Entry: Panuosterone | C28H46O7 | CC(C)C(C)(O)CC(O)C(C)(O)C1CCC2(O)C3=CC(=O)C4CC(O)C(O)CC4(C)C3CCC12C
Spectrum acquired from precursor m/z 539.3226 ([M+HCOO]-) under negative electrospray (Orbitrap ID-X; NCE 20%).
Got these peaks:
[44.998/33; 87.045/100 [C4H7O2-]; 319.190/35 [C19H27O4-]; 493.315/98 [C28H45O7-]; 539.323/26]
